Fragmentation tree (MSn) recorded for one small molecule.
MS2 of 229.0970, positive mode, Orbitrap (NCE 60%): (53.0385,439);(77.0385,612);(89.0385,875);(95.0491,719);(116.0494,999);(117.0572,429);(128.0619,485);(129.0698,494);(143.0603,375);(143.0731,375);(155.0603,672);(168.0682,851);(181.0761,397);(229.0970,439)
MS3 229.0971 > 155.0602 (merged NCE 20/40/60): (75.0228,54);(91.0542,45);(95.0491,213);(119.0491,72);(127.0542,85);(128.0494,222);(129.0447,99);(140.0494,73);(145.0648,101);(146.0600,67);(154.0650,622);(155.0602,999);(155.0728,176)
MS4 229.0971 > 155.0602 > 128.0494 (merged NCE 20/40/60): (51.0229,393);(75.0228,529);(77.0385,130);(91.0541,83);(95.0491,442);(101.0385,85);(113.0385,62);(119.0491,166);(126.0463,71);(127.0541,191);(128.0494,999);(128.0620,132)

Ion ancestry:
C13H13N2O2+ -(C3H6O2)-> C10H7N2+ -(CHN)-> C9H6N+
{"adduct": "[M+H]+", "formula": "C13H12N2O2", "smiles": "O=C(O)c1cc(C2CC2)nn1-c1ccccc1", "name": "3-cyclopropyl-1-phenyl-1H-pyrazole-5-carboxylic acid"}
